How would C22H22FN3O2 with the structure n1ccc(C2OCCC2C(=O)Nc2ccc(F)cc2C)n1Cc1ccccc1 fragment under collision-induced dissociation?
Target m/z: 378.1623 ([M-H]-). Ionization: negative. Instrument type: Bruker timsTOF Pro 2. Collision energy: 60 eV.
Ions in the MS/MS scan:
strong (>30%): 124.0572
medium (5-30%): 106.0536 150.0358 157.0776
weak (<5%): 130.0667 169.0768 181.0756 225.0653
